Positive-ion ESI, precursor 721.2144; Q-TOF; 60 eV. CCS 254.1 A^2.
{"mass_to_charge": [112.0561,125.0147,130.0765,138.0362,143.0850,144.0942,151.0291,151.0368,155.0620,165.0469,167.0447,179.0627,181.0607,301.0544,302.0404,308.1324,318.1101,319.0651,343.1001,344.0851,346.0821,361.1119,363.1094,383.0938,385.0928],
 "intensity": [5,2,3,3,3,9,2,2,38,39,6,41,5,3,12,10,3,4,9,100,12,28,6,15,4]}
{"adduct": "[2M+H]+", "formula": "C19H18ClFN2O2", "smiles": "CC1CC(C(=O)Nc2ccc(F)c(C(N)=O)c2)(c2cccc(Cl)c2)C1"}
